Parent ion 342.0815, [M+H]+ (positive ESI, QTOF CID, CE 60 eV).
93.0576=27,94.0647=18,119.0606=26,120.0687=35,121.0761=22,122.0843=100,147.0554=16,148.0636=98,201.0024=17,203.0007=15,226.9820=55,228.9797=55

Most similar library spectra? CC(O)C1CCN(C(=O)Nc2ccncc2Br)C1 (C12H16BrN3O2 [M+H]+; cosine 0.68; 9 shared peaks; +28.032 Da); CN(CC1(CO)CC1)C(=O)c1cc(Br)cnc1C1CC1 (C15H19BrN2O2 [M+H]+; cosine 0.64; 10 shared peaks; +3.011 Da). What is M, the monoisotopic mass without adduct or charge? 341.0739. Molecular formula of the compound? C14H20BrN3O2. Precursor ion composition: C14H21BrN3O2+. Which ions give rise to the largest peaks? 226.9820 C8H8BrN2O+, 148.0636 C8H8N2O+, 122.0843 C7H10N2+. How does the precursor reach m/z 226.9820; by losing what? C6H13NO. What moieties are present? urea, pyridine, aryl bromide. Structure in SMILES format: Cc1ncc(NC(=O)NC2(C)CCCOC2)c(C)c1Br.
